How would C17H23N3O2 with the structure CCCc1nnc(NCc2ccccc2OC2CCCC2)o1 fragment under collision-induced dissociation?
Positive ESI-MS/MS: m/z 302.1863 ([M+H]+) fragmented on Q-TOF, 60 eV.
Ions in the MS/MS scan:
77.039 93 C6H5+ / 79.055 41 C6H7+ / 91.055 2 C7H7+ / 107.050 100 C7H7O+ / 111.056 2 C5H7N2O+
CCS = 174.9
